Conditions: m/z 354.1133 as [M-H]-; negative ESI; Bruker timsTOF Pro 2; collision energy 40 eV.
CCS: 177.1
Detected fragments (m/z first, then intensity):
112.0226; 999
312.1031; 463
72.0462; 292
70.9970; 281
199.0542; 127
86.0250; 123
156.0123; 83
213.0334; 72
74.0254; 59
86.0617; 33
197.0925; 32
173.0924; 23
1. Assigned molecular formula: C15H21N3O5S
2. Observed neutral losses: C2H2O (ketene) to 312.1031
3. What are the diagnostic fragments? 74.0254 = glycinate
4. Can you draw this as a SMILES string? CC(=O)N(CC(=O)O)CC1CN(C(=O)c2sc(C)nc2C)CCO1
